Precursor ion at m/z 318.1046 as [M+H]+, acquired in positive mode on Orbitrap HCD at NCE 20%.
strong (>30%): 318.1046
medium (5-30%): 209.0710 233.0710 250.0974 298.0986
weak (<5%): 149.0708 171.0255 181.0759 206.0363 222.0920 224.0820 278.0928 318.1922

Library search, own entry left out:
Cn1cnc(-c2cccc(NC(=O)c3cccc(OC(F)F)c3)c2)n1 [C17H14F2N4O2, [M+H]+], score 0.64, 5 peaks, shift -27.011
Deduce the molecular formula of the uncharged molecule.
C16H13F2N3O2
Which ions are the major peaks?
298.0986 C16H13FN3O2+, 250.0974 C15H12N3O+, 233.0710 C15H9N2O+
Moieties:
amide, benzene ring, pyrazole
Structural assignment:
c12ccc(NC(=O)c3cccc(OC(F)F)c3)cc1n[nH]c2C
